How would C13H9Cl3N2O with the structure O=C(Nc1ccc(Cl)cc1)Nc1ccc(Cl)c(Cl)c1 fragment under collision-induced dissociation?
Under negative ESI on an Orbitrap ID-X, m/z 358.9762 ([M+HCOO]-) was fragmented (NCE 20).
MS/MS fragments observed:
159.972 100 C6H4Cl2N-
312.969 30 C13H8Cl3N2O-
